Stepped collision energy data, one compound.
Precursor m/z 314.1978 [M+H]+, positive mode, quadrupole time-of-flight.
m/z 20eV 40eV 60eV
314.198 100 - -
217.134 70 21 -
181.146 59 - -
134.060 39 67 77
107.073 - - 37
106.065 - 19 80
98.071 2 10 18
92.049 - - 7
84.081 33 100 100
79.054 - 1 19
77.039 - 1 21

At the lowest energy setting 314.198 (C17H24N5O+) is the base peak; at the highest, 84.081 (C5H10N+) is.
{"fragments": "217.134 C13H17N2O+; 181.146 C9H17N4+; 134.060 C8H8NO+; 107.073 C7H9N+; 106.065 C7H8N+; 98.071 C4H8N3+; 84.081 C5H10N+; 77.039 C6H5+", "formula": "C17H23N5O", "smiles": "Cc1ccc(CC(=O)N2CCCC(n3nc(C)nc3C)C2)cn1"}
